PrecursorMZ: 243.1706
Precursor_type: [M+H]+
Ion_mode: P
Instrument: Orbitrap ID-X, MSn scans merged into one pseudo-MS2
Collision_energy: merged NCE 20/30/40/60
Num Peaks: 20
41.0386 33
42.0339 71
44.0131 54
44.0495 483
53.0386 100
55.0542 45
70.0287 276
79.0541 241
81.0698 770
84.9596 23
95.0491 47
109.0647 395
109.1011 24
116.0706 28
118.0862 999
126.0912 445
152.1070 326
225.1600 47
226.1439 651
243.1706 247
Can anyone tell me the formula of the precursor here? C12H23N2O3+
Which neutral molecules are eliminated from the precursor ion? H3N (ammonia) to 226.1439
Formula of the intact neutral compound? C12H22N2O3
From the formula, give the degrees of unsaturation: 3
Annotated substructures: ester, amide, primary amine
Resolved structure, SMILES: CCOC(=O)C(C)NC(=O)C1CCCC1CN
